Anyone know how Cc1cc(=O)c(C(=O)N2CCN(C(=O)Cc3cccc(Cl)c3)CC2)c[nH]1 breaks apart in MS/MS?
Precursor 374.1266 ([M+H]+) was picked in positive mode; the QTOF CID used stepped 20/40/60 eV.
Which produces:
over 30% | 136.0400,222.1245,374.1272
5 to 30% | 80.0503,87.0926,92.0501,108.0449,125.0159,179.0822,239.0953
up to 5% | 135.0561,196.0532,204.1141
